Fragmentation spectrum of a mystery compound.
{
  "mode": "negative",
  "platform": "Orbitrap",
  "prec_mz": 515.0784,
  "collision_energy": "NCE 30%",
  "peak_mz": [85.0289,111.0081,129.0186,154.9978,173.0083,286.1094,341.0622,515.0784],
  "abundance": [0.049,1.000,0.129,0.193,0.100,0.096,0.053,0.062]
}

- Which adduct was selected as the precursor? [M-H]-
- Monoisotopic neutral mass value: 516.0874
- What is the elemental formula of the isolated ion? C20H22BCl2N2O9-
- Which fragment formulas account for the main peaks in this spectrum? 111.0081 C5H3O3-, 85.0289 C4H5O2-
- What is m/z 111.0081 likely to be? C5H3O3-
- Anyone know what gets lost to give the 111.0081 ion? C15H19BCl2N2O6
- Which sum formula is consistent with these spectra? C20H23BCl2N2O9
- Determine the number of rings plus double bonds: 10
- Likely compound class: Benzene and substituted derivatives / Benzoic acids and derivatives
- Identify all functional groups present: carboxylic acid, lactone, amide, benzene ring, aryl chloride
- Which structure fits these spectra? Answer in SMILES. CC(C)CC(NC(=O)CNC(=O)c1cc(Cl)ccc1Cl)B1OC(=O)C(CC(=O)O)(CC(=O)O)O1
- Which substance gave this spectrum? Ixazomib
